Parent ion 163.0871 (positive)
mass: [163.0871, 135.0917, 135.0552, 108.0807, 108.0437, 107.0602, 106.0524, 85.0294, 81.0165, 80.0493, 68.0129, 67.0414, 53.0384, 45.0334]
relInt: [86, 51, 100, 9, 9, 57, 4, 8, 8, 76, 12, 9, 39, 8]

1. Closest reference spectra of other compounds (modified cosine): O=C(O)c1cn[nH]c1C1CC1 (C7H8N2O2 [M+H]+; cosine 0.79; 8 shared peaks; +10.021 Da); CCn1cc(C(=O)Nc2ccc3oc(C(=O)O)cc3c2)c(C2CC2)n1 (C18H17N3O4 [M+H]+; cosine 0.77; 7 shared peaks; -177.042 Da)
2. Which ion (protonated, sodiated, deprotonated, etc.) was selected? [M+H-H2O]+
3. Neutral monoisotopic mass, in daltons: 180.0899
4. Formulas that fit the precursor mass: C9H12N2O2 (+2.8 ppm), C6H13FN2O3 (-3.5 ppm)
5. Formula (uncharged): C9H12N2O2
6. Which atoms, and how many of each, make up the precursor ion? C9H11N2O+
7. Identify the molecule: 3-cyclopropyl-1-ethyl-1H-pyrazole-4-carboxylic acid
8. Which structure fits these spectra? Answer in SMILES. CCn1cc(C(=O)O)c(C2CC2)n1
9. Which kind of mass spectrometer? Orbitrap ID-X, MSn scans merged into one pseudo-MS2
10. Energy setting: NCE 20/30/40/60 merged
